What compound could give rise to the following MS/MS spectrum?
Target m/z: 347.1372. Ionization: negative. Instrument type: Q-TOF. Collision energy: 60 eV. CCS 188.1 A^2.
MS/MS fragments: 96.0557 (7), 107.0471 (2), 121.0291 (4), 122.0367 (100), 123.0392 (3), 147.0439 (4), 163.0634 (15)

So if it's [M+HCOO]-, the molecule itself is 347.1372 - 44.9982 = 302.1390 Da.
32 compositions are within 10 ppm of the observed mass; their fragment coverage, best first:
C12H19FN4O4 -0.1 ppm, 100%
C15H18N4O3 +3.7 ppm, 100%
C13H20F2N4S +4.4 ppm, 100%
Both C15H18N4O3 and C12H19FN4O4 account for the product ions equally. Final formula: C15H18N4O3 (+3.7 ppm, RDBE 9).
Main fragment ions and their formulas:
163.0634 C7H7N4O-, loss of C9H12O4
147.0439 C9H7O2-, loss of C7H12N4O3
122.0367 C5H4N3O-, loss of C11H15NO4
121.0291 C7H5O2-, loss of C9H14N4O3
96.0557 C4H6N3-, loss of C12H13NO5
Cleaved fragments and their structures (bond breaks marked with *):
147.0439 *Oc1cccc2c1OCC(*)C2
122.0367 *C(=O)Nc1cnn(C)c1
121.0291 *Oc1c(*)cccc1OC
96.0557 *Nc1cnn(C)c1
Compound: 1-(8-methoxy-3,4-dihydro-2H-1-benzopyran-3-yl)-3-(1-methyl-1H-pyrazol-4-yl)urea. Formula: C15H18N4O3. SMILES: COc1cccc2c1OCC(NC(=O)Nc1cnn(C)c1)C2.
